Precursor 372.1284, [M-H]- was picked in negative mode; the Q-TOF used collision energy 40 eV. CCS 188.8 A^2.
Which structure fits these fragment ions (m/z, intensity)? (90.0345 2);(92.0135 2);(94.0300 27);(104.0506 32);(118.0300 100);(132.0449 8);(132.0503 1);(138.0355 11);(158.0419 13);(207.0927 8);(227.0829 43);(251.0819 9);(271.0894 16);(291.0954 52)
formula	C18H17F2N5O2
smiles	O=C(c1cccc(OCC(F)F)n1)N(Cc1ccccc1)Cc1c[nH]nn1
name	N-benzyl-6-(2,2-difluoroethoxy)-N-[(1H-1,2,3-triazol-4-yl)methyl]pyridine-2-carboxamide
